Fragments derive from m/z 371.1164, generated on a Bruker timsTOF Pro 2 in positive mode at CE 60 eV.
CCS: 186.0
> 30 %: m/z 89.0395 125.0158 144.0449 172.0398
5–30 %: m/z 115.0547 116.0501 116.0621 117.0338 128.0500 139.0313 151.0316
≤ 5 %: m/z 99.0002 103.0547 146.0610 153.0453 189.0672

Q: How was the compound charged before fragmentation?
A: [M+H]+
Q: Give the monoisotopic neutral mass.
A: 370.1084
Q: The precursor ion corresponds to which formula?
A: C20H20ClN2O3+
Q: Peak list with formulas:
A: 172.0398 C10H6NO2+; 144.0449 C9H6NO+; 125.0158 C7H6Cl+
Q: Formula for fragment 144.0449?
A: C9H6NO+
Q: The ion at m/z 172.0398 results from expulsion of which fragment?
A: C10H14ClNO
Q: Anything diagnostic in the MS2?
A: 125.0158 = chlorobenzyl
Q: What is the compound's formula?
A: C20H19ClN2O3
Q: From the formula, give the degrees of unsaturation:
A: 12
Q: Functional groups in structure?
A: amide, methoxy, benzene ring, pyridine, aryl chloride
Q: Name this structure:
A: N-[1-(4-chlorophenyl)-3-methoxypropyl]-1-oxo-1,2-dihydroisoquinoline-4-carboxamide
Q: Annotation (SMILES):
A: COCCC(NC(=O)c1c[nH]c(=O)c2ccccc12)c1ccc(Cl)cc1
